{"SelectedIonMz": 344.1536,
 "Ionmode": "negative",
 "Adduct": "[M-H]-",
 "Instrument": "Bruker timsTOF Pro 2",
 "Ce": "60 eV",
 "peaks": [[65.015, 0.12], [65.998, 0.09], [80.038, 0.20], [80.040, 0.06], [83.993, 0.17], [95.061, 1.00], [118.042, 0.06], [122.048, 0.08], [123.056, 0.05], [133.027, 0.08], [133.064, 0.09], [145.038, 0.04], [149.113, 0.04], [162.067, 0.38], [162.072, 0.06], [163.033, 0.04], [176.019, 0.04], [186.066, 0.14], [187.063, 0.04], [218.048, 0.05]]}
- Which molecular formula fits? C17H23N5OS
- Functional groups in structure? amide; secondary amine; piperidine; pyrazole; thiazole
- Annotated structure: CCc1cc(C(=O)N(Cc2nccs2)C2CC23CCNCC3)n[nH]1
- Exam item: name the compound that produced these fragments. N-{6-azaspiro[2.5]octan-1-yl}-5-ethyl-N-[(1,3-thiazol-2-yl)methyl]-1H-pyrazole-3-carboxamide
